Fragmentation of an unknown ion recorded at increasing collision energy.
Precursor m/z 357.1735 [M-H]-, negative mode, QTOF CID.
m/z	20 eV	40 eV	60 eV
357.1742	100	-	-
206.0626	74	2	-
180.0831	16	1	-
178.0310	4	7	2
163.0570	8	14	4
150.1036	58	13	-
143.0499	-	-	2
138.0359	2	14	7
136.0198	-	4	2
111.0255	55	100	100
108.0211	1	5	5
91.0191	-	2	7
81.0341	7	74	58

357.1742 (C19H22FN4O2-) is most intense at low collision energy but is overtaken by 111.0255 (C6H4FO-) at high collision energy.
1. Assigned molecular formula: C19H23FN4O2
2. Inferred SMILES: CC(C1CC1)n1cc(NC(=O)NC2CCCOc3cc(F)ccc32)cn1
